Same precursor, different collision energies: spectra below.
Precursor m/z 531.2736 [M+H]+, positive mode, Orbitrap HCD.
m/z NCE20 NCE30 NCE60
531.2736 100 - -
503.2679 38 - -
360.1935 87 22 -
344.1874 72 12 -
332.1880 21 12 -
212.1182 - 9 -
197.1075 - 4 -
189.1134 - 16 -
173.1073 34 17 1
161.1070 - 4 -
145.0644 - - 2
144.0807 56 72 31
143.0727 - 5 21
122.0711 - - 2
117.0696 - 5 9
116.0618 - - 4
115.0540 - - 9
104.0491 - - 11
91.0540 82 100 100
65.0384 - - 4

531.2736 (C30H31N10+) rules the low-energy spectrum, and 91.0540 (C7H7+) rules the high-energy one.
{"fragments": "360.1935 C20H22N7+; 189.1134 C10H13N4+; 91.0540 C7H7+", "formula": "C30H30N10", "smiles": "c1ccc(Cn2cc(CN(Cc3cn(Cc4ccccc4)nn3)Cc3cn(Cc4ccccc4)nn3)nn2)cc1"}
